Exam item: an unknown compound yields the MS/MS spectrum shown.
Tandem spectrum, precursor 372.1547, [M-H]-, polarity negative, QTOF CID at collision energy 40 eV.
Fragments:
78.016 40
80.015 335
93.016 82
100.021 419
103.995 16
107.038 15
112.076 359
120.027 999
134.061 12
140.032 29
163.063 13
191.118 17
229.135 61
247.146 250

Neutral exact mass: 373.1613
Ion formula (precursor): C17H21F3N3O3-
Note: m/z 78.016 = C2H2F2N-
Proposed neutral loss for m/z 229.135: C3H4F3NO2
Identify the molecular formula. C17H22F3N3O3
Detected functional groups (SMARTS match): amide; methoxy; aniline nitrogen; benzene ring; piperidine; trifluoromethyl
Any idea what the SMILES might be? C(=O)(CC(=O)NC1CCN(c2ccccc2OC)CC1)NCC(F)(F)F
Identity: N'-[1-(2-methoxyphenyl)piperidin-4-yl]-N-(2,2,2-trifluoroethyl)propanediamide
